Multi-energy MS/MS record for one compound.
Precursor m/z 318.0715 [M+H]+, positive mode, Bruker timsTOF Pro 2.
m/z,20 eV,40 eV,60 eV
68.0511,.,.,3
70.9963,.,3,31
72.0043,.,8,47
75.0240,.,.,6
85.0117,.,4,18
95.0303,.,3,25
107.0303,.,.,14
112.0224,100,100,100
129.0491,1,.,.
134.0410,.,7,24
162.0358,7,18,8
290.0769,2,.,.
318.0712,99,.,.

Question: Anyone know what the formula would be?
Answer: C15H12FN3O2S
Question: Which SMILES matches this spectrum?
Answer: Cc1csc(CNC(=O)c2cc(-c3cccc(F)c3)no2)n1
